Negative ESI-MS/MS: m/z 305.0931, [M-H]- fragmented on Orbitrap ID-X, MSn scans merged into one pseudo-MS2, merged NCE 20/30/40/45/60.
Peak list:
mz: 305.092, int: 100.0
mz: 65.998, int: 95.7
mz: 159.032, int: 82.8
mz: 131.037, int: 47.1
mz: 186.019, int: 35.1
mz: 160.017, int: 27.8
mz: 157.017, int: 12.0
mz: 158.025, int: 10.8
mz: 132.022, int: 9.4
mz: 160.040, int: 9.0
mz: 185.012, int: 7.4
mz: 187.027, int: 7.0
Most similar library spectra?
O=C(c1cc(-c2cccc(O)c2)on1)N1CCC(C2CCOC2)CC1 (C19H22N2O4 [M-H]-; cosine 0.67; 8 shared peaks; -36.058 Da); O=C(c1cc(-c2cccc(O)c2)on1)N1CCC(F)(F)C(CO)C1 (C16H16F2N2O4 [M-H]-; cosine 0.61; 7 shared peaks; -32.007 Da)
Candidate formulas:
C18H14N2O3 (-0.2 ppm), C10H16ClFN6O2 (-1.2 ppm), C11H14N8OS (-2.5 ppm), C8H20FN2O7P (+3.8 ppm), C7H17ClF2N6O3 (-4.9 ppm); 26 CHNOPSFCl formulas within 5 ppm
From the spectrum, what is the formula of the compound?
C18H14N2O3
Major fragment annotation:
186.019 C10H4NO3-; 160.017 C9H4O3-; 159.032 C9H5NO2-; 157.017 C9H3NO2-; 131.037 C8H5NO-
Groups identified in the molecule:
amide; phenol; nitrile; benzene ring
Candidate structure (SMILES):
N#CC(=Cc1ccc(O)c(O)c1)C(=O)N1CCc2ccccc21
So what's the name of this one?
Tyrphostin AG 528
